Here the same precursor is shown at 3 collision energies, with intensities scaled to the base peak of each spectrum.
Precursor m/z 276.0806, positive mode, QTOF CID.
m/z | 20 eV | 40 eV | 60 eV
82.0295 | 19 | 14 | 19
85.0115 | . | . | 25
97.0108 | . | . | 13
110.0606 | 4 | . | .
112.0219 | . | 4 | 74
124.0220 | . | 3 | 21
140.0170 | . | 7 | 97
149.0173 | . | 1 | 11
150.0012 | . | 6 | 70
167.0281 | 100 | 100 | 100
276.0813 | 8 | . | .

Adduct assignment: [M+H]+
Fragmentation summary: 167.0281 C7H7N2OS+; 150.0012 C7H4NOS+; 149.0173 C7H5N2S+; 82.0295 C4H4NO+
Candidate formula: C13H13N3O2S
Best-matching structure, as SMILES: c1(CC)nocc1Cn1cnc2c(C)csc2c1=O
